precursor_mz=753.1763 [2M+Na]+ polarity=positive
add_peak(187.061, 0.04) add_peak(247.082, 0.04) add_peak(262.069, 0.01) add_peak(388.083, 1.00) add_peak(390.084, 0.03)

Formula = C17H19NO6S
Fragments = 388.083 C17H19NNaO6S+
Instrument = Bruker timsTOF Pro 2
Collision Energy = 60 eV
Ccs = 256.0
